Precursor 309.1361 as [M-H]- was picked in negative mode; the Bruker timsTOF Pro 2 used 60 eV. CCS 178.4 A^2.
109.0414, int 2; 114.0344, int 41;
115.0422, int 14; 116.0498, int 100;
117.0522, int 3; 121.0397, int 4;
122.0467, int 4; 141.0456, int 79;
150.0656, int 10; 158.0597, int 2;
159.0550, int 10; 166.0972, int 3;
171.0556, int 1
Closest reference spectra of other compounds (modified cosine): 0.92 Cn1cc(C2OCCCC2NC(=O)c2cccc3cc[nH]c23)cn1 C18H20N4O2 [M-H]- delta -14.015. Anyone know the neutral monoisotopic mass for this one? 310.1430. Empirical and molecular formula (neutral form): C17H18N4O2. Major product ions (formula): 159.0550 C9H7N2O-; 141.0456 C9H5N2-; 116.0498 C8H6N-; 115.0422 C8H5N-; 114.0344 C8H4N-. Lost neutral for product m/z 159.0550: C8H10N2O. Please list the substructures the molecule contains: amide, benzene ring, indole, piperidine. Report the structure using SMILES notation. Cc1noc(C2CCN(C(=O)c3cccc4cc[nH]c34)CC2)n1.
